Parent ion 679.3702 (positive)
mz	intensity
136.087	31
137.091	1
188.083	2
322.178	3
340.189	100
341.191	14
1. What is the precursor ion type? [2M+H]+
2. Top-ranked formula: C17H21N7O
3. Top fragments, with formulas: 340.189 C17H22N7O+; 136.087 C7H10N3+
4. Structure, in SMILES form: Cc1cc(C(=O)NCCc2nnc3n2CCC3)c2c(C)nn(C)c2n1
5. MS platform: Bruker timsTOF Pro 2
6. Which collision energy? stepped 20/40/60 eV
7. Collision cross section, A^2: 243.4
